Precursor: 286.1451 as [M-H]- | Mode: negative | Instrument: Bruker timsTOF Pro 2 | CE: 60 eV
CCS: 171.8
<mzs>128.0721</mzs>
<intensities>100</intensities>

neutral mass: 287.1521
formula: C17H21NO3
fragments: 128.0721 C6H10NO2-
smiles: C(=Cc1ccccc1)CCC(=O)N1CCCC(C(=O)O)C1
